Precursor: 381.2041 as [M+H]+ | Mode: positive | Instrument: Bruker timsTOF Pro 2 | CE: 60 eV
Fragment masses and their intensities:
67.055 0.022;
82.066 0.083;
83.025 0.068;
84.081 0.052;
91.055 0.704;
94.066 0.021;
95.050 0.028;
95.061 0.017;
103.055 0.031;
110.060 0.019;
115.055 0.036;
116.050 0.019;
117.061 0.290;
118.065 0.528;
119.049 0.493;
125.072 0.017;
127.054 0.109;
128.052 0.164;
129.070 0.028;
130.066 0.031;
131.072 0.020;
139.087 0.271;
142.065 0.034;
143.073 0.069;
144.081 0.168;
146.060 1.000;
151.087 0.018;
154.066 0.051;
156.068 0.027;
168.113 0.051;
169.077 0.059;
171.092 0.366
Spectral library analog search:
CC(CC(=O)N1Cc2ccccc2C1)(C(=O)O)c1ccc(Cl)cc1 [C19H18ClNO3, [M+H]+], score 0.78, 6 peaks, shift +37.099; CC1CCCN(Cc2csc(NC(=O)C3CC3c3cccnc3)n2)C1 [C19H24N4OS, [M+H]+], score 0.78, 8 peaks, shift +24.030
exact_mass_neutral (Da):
380.1961
Formula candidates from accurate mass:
C17H25FN6O3 (-1.0 ppm), C19H37ClOS2 (-1.6 ppm), C9H27ClF2N10O2 (-1.8 ppm), C20H24N6O2 (+2.0 ppm), C14H26F2N6O4 (-4.0 ppm); 62 CHNOPSFCl formulas within 10 ppm
Proposed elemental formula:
C20H24N6O2
Which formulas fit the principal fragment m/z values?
171.092 C11H11N2+; 146.060 C9H8NO+; 139.087 C7H11N2O+; 128.052 C9H6N+; 119.049 C8H7O+; 118.065 C8H8N+; 91.055 C7H7+; 82.066 C5H8N+
Can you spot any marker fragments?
91.055 = benzyl/tropylium; 84.081 = tetrahydropyridinium (piperidine type)
Suggested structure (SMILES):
Cc1noc(C2CCCN(C(=O)NCc3ccccc3Cn3cccn3)C2)n1
